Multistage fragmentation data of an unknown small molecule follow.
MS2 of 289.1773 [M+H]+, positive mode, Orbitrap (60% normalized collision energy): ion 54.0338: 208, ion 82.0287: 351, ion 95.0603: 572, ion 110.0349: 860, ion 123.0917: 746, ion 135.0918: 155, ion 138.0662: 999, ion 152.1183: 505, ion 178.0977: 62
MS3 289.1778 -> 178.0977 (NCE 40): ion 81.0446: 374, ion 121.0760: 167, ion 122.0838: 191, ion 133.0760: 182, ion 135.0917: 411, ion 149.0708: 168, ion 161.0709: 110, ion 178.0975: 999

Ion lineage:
C14H21N6O+ -(C5H9N3)-> C9H12N3O+
1. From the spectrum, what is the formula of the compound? C14H20N6O
2. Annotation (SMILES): CCn1cc(CC(=O)N2CCCC(c3ncc[nH]3)C2)nn1
